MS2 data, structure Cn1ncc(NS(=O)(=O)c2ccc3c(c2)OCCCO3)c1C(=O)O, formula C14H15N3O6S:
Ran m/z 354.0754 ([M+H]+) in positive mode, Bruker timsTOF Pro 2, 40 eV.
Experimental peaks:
strong (>30%): 96.056 [C4H6N3+] 150.068 197.027 [C9H9O3S+] 149.060 [C9H9O2+] 107.013 [C6H3O2+]
medium (5-30%): 168.996 [C7H5O3S+] 177.066 121.029 [C7H5O2+] 165.055 215.038 [C9H11O4S+] 123.044 [C7H7O2+] 213.023 [C9H9O4S+]
